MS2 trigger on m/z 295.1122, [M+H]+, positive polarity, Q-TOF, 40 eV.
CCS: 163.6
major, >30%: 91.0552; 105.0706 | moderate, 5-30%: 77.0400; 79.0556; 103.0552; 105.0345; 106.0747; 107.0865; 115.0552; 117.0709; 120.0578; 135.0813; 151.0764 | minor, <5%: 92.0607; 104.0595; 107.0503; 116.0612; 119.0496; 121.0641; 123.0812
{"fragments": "107.0865 C8H11+, 105.0706 C8H9+, 91.0552 C7H7+", "diagnostic_ions": "77.0400 = phenyl", "formula": "C14H18N2O3S", "groups": "methoxy; benzene ring; pyrazole", "name": "1-(4-methoxy-2,3-dimethylbenzenesulfonyl)-3,5-dimethyl-1H-pyrazole", "smiles": "COc1ccc(S(=O)(=O)n2nc(C)cc2C)c(C)c1C"}
